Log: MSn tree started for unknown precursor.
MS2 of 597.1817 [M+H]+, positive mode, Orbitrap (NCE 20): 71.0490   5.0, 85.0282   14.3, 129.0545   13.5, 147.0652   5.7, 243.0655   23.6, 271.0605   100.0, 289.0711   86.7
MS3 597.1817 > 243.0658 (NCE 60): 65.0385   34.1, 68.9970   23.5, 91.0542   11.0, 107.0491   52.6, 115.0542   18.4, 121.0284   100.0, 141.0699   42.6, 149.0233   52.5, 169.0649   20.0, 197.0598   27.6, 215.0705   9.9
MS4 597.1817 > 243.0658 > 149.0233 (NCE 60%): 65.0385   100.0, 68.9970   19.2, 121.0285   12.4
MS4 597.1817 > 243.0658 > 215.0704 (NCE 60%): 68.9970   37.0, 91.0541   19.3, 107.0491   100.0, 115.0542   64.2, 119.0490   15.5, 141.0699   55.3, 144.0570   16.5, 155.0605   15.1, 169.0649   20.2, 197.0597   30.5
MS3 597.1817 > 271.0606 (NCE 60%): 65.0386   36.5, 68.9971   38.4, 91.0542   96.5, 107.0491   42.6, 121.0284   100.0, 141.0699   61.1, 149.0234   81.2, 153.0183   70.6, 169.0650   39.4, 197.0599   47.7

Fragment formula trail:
C27H33O15+ -(C13H22O11)-> C14H11O4+ -(C6H6O)-> C8H5O3+
C27H33O15+ -(C13H22O11)-> C14H11O4+ -(CO)-> C13H11O3+
C27H33O15+ -(C12H22O10)-> C15H11O5+
1. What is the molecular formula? C27H32O15
2. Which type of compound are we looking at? Flavonoid glycosides
3. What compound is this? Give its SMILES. c1c(O)cc2c(c1OC1OC(COC3OC(C)C(O)C(O)C3O)C(O)C(O)C1O)C(=O)C(O)(Cc1ccc(O)cc1)O2
